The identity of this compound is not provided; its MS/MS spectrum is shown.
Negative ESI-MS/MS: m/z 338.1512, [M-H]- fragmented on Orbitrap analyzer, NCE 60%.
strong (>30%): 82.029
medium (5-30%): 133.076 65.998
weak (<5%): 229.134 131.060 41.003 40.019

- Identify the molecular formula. C19H21N3O3
- SMILES: Cc1oncc1C(=O)Nc1ccc2c(c1)N(C(=O)C1CCCC1)CC2
